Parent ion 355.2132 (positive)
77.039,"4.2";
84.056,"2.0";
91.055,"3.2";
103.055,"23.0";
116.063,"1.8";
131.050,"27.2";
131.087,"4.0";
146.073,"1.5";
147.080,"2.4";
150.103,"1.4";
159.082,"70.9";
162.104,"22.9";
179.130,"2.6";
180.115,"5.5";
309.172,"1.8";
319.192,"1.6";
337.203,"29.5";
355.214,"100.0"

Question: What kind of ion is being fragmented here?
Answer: [M+H]+
Question: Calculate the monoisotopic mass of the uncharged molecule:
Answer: 354.2056
Question: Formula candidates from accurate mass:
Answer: C20H26N4O2 (+1.0 ppm), C14H28F2N4O4 (-5.5 ppm), C16H32ClFN2O3 (-7.4 ppm), C20H31FO2S (+8.6 ppm); 39 CHNOPSFCl formulas within 10 ppm
Question: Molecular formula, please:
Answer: C20H26N4O2
Question: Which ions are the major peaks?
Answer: 337.203 C20H25N4O+; 162.104 C9H12N3+; 159.082 C11H11O+; 131.050 C9H7O+; 103.055 C8H7+
Question: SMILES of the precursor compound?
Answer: Cn1cnnc1C1CC(O)C(CNC(=O)c2cccc(C3CCC3)c2)C1
Question: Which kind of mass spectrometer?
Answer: Bruker timsTOF Pro 2
Question: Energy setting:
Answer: 20/40/60 eV combined
Question: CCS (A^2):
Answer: 194.0
